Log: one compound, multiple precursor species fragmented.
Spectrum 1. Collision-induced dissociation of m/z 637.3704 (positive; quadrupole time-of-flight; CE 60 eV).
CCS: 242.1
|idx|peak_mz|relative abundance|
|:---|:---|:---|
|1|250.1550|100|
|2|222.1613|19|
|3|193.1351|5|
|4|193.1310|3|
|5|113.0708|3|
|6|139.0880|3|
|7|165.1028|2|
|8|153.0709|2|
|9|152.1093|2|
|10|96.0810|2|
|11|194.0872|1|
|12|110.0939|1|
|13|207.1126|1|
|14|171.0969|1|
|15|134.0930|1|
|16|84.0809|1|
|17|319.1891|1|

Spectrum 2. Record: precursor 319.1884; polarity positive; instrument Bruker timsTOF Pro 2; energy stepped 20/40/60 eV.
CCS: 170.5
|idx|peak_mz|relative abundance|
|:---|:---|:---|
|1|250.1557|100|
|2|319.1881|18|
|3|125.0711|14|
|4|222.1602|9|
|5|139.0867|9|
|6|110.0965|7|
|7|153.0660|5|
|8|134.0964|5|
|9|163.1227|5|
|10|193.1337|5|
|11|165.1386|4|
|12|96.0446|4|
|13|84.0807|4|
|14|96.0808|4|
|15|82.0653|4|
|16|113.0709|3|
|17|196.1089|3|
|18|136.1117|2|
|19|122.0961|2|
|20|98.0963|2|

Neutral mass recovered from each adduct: 318.1816 from 637.3704 as [2M+H]+, 318.1811 from 319.1884 as [M+H]+.
Which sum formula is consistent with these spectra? C15H22N6O2. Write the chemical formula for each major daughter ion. from the [M+H]+ precursor, 250.1557 C13H20N3O2+, 222.1602 C12H20N3O+, 153.0660 C7H9N2O2+, 125.0711 C6H9N2O+, 110.0965 C7H12N+. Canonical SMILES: Cn1c(CN2CCCCC2Cn2cncn2)cc(=O)n(C)c1=O.
